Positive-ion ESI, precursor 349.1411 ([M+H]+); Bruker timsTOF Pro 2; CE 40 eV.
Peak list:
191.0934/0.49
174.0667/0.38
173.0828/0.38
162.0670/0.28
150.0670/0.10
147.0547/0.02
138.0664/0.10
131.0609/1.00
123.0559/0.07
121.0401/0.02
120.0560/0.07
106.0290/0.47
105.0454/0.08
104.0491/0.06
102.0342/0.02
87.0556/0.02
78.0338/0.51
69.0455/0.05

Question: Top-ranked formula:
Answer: C18H16N6O2
Question: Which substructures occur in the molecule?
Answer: amide; aniline nitrogen; nitrile; benzene ring; pyridine
Question: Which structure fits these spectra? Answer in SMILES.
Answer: N#Cc1ccc(NCC(=O)NCCc2noc(-c3ccccn3)n2)cc1
